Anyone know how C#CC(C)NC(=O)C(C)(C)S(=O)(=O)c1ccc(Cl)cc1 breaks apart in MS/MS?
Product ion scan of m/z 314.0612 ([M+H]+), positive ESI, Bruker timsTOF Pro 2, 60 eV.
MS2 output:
74.0161 [0.02],
75.0238 [0.08],
77.0394 [0.03],
78.9410 [0.03],
79.0545 [0.04],
87.0005 [0.14],
94.9953 [0.07],
96.0039 [0.09],
96.0807 [0.03],
111.0003 [0.65],
114.9953 [0.06],
123.9980 [0.03],
124.0766 [0.19],
125.0158 [0.11],
130.9723 [1.00],
139.0069 [0.04],
158.9675 [0.64]
Ion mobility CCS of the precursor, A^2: 167.0
